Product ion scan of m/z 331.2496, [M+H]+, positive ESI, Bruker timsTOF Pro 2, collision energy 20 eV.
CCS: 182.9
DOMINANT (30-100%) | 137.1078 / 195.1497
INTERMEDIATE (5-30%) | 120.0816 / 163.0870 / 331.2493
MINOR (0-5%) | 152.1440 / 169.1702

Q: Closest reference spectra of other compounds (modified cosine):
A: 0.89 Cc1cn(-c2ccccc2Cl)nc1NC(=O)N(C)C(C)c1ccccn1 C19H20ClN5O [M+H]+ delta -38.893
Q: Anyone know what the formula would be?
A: C19H30N4O
Q: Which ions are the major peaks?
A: 195.1497 C11H19N2O+, 169.1702 C10H21N2+, 163.0870 C9H11N2O+, 137.1078 C8H13N2+, 120.0816 C8H10N+
Q: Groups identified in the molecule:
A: secondary amine, urea, pyridine, piperidine
Q: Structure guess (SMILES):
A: Cc1ccc(CNC(=O)NC2CCCCC23CCNCC3)nc1C
